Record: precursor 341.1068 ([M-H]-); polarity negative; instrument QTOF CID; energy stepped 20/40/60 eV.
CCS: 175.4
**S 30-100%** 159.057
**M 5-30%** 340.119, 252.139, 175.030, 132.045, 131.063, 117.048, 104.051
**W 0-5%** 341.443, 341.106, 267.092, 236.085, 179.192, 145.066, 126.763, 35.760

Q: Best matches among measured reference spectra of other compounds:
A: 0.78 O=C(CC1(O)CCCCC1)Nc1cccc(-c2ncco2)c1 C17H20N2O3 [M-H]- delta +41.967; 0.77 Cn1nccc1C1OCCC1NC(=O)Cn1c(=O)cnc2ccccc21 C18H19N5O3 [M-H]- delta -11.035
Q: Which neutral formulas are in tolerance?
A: C16H20ClFN2O3 (-1.7 ppm), C17H18N4O2S (-2.8 ppm), C9H17ClF2N8O2 (+2.8 ppm), C8H18F4N4O6 (-6.3 ppm); 74 CHNOPSFCl formulas within 10 ppm
Q: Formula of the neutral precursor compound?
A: C17H18N4O2S
Q: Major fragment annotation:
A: 159.057 C9H7N2O-; 131.063 C8H7N2-
Q: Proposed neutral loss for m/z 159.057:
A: C8H10N2OS
Q: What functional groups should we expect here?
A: amide, benzene ring, thiazole
Q: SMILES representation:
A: s1ccnc1C(C)(CC)NC(=O)Cn1c(=O)cnc2ccccc21
